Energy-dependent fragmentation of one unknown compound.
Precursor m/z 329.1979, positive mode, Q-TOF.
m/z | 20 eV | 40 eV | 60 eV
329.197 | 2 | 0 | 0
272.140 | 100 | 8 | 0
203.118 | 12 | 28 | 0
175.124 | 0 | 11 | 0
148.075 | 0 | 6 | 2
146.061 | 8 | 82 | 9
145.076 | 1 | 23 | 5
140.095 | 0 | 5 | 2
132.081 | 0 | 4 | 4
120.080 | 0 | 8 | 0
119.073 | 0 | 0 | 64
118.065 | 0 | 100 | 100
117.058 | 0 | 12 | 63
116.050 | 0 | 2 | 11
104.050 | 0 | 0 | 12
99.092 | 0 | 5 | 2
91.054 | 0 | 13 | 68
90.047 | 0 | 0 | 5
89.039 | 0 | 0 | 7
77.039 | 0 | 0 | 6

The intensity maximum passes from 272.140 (C15H18N3O2+) at low energy to 118.065 (C8H8N+) at high energy.
Adduct	[M+H]+
Fragments	272.140 C15H18N3O2+, 203.118 C12H15N2O+, 175.124 C11H15N2+, 146.061 C9H8NO+, 145.076 C9H9N2+, 119.073 C8H9N+, 118.065 C8H8N+, 117.058 C8H7N+
Formula	C18H24N4O2
Name	N-cyclopropyl-4-methyl-3-({[3-(2-methylpropyl)-1,2,4-oxadiazol-5-yl]methyl}amino)benzamide
Smiles	Cc1ccc(C(=O)NC2CC2)cc1NCc1nc(CC(C)C)no1
